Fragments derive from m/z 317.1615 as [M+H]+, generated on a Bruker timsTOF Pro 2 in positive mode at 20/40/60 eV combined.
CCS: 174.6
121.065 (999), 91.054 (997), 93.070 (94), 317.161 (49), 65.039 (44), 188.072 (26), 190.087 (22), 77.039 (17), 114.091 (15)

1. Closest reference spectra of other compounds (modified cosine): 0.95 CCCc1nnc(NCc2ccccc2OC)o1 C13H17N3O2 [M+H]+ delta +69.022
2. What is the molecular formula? C16H20N4O3
3. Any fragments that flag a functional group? 91.054 = benzyl/tropylium
4. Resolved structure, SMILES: COc1ccccc1Cn1cc(C(=O)N2CCC(OC)C2)nn1
